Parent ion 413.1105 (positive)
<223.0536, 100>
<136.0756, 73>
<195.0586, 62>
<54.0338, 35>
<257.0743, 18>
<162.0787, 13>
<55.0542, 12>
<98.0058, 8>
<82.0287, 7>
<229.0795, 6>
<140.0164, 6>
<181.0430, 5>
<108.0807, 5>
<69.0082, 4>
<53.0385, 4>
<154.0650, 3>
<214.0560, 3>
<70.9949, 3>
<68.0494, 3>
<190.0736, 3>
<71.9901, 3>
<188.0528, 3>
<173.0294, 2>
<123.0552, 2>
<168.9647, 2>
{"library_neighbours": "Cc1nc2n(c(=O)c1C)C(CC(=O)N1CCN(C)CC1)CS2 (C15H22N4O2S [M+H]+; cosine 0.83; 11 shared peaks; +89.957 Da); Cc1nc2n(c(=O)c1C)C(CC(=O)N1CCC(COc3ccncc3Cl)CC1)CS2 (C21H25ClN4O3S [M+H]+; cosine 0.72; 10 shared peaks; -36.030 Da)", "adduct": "[M+H]+", "neutral_mass": "412.1028", "candidate_formulas": "C15H25Cl2F3O5 (+0.3 ppm), C20H20N4O2S2 (+1.1 ppm), C17H21FN4O3S2 (-1.7 ppm), C9H14F6N8O4 (-2.4 ppm); 122 CHNOPSFCl formulas within 5 ppm", "formula": "C20H20N4O2S2", "smiles": "Cc1nc(-c2ccccc2NC(=O)CC2CSc3nc(C)c(C)c(=O)n32)cs1", "instrument": "Orbitrap ID-X, MSn scans merged into one pseudo-MS2", "collision_energy": "NCE 20/30/40/60 merged"}
